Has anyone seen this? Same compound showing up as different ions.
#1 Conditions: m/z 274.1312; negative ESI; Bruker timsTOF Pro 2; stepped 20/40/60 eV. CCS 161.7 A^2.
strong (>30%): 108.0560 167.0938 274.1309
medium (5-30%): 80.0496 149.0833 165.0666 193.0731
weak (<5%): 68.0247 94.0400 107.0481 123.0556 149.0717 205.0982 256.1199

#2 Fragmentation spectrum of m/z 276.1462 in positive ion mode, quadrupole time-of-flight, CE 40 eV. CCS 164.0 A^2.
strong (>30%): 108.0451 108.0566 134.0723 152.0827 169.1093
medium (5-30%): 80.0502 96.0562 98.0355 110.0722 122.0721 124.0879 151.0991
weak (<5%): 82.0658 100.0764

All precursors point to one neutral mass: 275.1385 from 274.1312 as [M-H]-; 275.1389 from 276.1462 as [M+H]+.
{"formula": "C13H17N5O2", "fragments": "from the [M+H]+ precursor, 169.1093 C7H13N4O+; 152.0827 C7H10N3O+; 134.0723 C7H8N3+; 108.0566 C5H6N3+; 108.0451 C6H6NO+", "smiles": "Cc1cc[nH]c1C(=O)NCC1CCC(c2ncn[nH]2)O1", "name": "3-methyl-N-{[(2R,5S)-5-(1H-1,2,4-triazol-5-yl)oxolan-2-yl]methyl}-1H-pyrrole-2-carboxamide"}
